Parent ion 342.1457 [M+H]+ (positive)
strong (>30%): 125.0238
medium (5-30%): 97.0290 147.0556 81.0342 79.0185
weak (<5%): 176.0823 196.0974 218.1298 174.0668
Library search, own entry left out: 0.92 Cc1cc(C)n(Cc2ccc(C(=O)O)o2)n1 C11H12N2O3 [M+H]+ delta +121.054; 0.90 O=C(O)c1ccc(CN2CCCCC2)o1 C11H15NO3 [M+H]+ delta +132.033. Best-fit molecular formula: C18H19N3O4. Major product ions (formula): 147.0556 C8H7N2O+, 125.0238 C6H5O3+, 97.0290 C5H5O2+. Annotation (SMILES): CC(C)N(Cc1nc2ccccc2c(=O)[nH]1)Cc1ccc(C(=O)O)o1. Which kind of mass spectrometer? Bruker timsTOF Pro 2. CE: 40 eV. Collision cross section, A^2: 176.1.
